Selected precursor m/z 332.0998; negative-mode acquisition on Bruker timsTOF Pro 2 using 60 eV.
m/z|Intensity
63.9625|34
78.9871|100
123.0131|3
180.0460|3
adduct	[M-H]-
candidate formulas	C14H23NO4S2 (+0.7 ppm), C13H20ClN3O5 (-6.2 ppm), C14H15F4N3O2 (-8.9 ppm); 64 CHNOPSFCl formulas within 10 ppm
formula	C14H23NO4S2
smiles	COCCS(=O)(=O)CC(=O)NC(c1cccs1)C(C)(C)C
